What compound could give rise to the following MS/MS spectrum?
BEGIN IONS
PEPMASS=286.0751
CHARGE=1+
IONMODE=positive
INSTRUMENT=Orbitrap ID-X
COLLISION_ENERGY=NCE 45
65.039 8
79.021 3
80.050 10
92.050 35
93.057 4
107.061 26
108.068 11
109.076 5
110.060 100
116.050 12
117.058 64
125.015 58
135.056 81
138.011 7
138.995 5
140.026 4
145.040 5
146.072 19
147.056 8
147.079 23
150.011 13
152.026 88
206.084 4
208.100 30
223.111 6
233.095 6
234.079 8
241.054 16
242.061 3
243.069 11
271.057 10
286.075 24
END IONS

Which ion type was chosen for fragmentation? [M+H]+. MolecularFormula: C15H12ClN3O. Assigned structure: Nc1cccc(Nc2ncc(-c3ccc(Cl)cc3)o2)c1. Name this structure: SIRT7 inhibitor 97491.
